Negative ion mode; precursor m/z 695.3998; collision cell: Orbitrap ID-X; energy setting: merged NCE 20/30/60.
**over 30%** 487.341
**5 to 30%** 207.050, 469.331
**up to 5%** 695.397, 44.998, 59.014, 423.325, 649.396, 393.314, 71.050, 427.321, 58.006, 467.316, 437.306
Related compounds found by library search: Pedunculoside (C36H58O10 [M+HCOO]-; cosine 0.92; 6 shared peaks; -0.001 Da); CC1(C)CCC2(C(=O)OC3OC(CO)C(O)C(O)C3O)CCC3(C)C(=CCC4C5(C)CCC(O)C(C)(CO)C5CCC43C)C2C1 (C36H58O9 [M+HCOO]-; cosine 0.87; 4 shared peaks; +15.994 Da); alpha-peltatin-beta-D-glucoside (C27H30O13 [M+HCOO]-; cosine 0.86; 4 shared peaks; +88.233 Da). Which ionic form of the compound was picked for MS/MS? [M+HCOO]-. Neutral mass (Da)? 650.4030. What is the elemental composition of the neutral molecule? C36H58O10. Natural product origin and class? Terpenoids; Triterpenoids; Ursane and Taraxastane triterpenoids. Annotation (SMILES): CC1CCC2(C(=O)OC3OC(CO)C(O)C(O)C3O)CCC3(C)C(=CCC4C5(C)CC(O)C(O)C(C)(C)C5CCC43C)C2C1(C)O.
